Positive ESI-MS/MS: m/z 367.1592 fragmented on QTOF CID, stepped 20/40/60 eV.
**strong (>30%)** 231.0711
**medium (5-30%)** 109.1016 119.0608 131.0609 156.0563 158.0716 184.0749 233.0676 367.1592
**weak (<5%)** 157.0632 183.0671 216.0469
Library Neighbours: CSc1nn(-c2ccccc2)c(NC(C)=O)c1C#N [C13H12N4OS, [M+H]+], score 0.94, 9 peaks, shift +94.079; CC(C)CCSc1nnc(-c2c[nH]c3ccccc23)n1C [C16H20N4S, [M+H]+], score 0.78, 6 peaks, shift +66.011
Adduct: [M+H]+
Formula: C20H22N4OS
Smiles: CSc1nn(-c2ccccc2)c(NC(=O)CC2CC3CCC2C3)c1C#N
